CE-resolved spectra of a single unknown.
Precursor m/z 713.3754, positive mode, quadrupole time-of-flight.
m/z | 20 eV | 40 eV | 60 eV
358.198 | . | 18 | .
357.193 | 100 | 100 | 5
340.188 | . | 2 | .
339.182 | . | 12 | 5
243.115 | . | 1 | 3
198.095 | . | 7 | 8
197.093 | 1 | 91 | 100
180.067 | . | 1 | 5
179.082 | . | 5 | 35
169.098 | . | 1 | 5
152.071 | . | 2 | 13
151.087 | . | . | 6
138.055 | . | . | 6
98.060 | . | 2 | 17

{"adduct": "[2M+H]+", "formula": "C19H24N4O3", "smiles": "CC(C)c1ccc(-c2noc(CCC(=O)NC3CCC(=O)NC3)n2)cc1", "name": "N-(6-oxopiperidin-3-yl)-3-{3-[4-(propan-2-yl)phenyl]-1,2,4-oxadiazol-5-yl}propanamide"}
